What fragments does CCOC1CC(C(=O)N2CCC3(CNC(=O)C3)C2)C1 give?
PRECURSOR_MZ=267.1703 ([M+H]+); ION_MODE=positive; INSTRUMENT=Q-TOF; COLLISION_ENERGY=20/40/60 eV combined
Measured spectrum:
strong (>30%): 267.1710 [C14H23N2O3+] 221.1291 [C12H17N2O2+] 113.0715 [C5H9N2O+]
medium (5-30%): 193.1340 [C11H17N2O+] 167.0820 [C8H11N2O2+] 141.1027 [C7H13N2O+] 136.1128 [C9H14N+] 124.0763 [C7H10NO+] 96.0815 [C6H10N+] 82.0660 [C5H8N+]
weak (<5%): 149.0720 [C8H9N2O+] 125.0728 [C6H9N2O+] 112.0759 [C6H10NO+] 110.0610 [C6H8NO+] 99.0448 [C5H7O2+] 81.0705 [C6H9+] 81.0345 [C5H5O+] 80.0500 [C5H6N+] 79.0548 [C6H7+] 77.0392 [C6H5+]
Ion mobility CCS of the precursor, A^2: 168.1
